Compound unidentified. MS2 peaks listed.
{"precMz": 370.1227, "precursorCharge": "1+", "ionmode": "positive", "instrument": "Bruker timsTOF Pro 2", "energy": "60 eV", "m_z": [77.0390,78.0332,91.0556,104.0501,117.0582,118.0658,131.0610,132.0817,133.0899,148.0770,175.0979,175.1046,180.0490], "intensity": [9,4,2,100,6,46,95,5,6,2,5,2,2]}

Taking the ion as [M+H]+, the neutral mass is 370.1227 - 1.0073 = 369.1154 Da.
Mass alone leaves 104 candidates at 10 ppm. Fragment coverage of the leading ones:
C12H19N9OS2 +0.1 ppm, 100%
C19H19N3O3S +1.9 ppm, 100%
C11H15N9O6 +2.4 ppm, 100%
Both C19H19N3O3S and C11H15N9O6 annotate the same product ions, yet the formula is C19H19N3O3S (+1.9 ppm, RDBE 12).
Annotated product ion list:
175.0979 C11H13NO+, loss of C8H7N2O2S
133.0899 C9H11N+, loss of C10H9N2O3S
132.0817 C9H10N+, loss of C10H10N2O3S
131.0610 C8H7N2+, loss of C11H13NO3S
118.0658 C8H8N+, loss of C11H12N2O3S
117.0582 C8H7N+, loss of C11H13N2O3S
104.0501 C7H6N+, loss of C12H14N2O3S
78.0332 C5H4N+, loss of C14H16N2O3S
77.0390 C6H5+, loss of C13H15N3O3S; phenyl
Pretty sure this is CC(=O)N1c2ccc(S(=O)(=O)Nc3ccc4[nH]ccc4c3)cc2CC1C - formula checks out as C19H19N3O3S.
